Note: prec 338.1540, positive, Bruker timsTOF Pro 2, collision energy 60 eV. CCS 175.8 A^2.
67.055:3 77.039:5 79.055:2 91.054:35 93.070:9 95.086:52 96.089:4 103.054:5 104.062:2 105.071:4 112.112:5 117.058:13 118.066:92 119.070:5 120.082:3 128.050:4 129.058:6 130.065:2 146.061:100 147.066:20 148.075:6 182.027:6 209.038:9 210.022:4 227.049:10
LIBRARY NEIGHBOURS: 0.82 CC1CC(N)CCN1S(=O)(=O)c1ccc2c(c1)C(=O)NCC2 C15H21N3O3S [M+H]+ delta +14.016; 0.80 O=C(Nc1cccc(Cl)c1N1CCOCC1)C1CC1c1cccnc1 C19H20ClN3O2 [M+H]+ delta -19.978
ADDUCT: [M+H]+
NEUTRAL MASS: 337.1460
FORMULA: C16H23N3O3S
FRAGMENTS: 146.061 C9H8NO+; 118.066 C8H8N+; 117.058 C8H7N+; 95.086 C7H11+; 91.054 C7H7+
SMILES: NCC1CCCCC1NS(=O)(=O)c1ccc2c(c1)C(=O)NCC2
